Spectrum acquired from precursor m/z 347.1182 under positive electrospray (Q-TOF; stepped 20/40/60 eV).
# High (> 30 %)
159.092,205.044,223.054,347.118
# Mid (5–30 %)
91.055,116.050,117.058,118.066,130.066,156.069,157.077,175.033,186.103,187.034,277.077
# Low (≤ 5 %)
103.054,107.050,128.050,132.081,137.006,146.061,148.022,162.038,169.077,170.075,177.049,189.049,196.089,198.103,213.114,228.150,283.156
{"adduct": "[M+H]+", "precursor_ion": "C16H19N4O3S+", "formula": "C16H18N4O3S", "smiles": "Cc1ccccc1-n1ccnc1S(=O)(=O)Cc1noc(C(C)C)n1"}
